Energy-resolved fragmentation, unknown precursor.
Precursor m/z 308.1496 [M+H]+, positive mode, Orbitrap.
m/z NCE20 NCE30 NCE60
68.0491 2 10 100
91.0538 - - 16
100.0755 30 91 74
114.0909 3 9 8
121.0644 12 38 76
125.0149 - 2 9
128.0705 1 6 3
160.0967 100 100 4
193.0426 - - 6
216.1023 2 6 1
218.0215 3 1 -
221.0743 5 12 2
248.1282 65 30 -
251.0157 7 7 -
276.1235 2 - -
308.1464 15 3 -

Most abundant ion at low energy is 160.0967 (C7H14NO3+); at high energy it is 68.0491 (C4H6N+).
{"formula": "C16H21NO5", "smiles": "COC(=O)C1CC(OC)CN1C(=O)Cc1cccc(OC)c1"}
